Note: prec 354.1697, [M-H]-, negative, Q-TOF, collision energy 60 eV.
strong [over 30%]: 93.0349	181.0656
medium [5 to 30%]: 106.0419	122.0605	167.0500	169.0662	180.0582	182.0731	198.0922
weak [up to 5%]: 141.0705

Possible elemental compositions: C11H23F2N7O4 (-2.8 ppm), C21H25NO4 (-3.9 ppm), C15H31FNO3PS (+6.6 ppm), C19H30FNS2 (-9.6 ppm); 45 CHNOPSFCl formulas within 10 ppm
MolecularFormula: C21H25NO4
Annotated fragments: 182.0731 C13H10O-, 181.0656 C13H9O-, 180.0582 C13H8O-, 169.0662 C12H9O-, 167.0500 C12H7O-, 122.0605 C7H8NO-, 106.0419 C7H6O-, 93.0349 C6H5O-
Compute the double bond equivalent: 10
SMILES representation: O=C(O)C(CNCc1cccc(Oc2ccccc2)c1)C1CCOCC1
Title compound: 2-(oxan-4-yl)-3-{[(3-phenoxyphenyl)methyl]amino}propanoic acid
